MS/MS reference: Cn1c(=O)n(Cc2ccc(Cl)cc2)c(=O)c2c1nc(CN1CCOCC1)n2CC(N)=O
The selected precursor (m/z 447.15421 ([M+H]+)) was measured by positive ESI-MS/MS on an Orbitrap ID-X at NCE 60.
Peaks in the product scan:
100.07532 14 C5H10NO+
125.01490 100 C7H6Cl+
179.05627 2
303.06459 9 C14H12ClN4O2+
